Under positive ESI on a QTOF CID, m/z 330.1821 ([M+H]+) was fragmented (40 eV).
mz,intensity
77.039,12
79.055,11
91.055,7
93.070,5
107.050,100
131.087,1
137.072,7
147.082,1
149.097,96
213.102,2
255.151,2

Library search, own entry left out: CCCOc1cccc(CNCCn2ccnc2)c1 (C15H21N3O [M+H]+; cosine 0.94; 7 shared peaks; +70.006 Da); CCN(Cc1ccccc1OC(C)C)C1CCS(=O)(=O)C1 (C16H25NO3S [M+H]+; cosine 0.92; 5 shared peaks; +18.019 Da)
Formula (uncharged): C18H23N3O3
Deduced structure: CCCOc1cccc(CNC(=O)Cn2cc3c(n2)CCOC3)c1
Which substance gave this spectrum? N-[(3-propoxyphenyl)methyl]-2-{2H,4H,6H,7H-pyrano[4,3-c]pyrazol-2-yl}acetamide
